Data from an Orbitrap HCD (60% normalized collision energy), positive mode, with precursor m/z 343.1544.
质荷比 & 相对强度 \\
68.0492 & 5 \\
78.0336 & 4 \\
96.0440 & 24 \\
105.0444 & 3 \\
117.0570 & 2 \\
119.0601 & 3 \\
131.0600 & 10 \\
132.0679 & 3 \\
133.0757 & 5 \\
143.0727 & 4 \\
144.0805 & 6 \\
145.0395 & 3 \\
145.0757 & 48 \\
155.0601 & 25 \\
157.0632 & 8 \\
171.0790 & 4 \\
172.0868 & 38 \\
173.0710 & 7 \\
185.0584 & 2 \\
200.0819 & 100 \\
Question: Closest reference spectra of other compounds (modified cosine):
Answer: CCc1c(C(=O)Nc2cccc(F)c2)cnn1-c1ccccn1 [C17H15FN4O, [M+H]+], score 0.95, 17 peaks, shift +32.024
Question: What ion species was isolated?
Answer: [M+H]+
Question: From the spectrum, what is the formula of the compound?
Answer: C21H18N4O
Question: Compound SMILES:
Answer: CCc1c(C(=O)Nc2cccc3ccccc23)cnn1-c1ccccn1
Question: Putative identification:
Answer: 5-ethyl-N-(1-naphthyl)-1-(2-pyridinyl)-1H-pyrazole-4-carboxamide
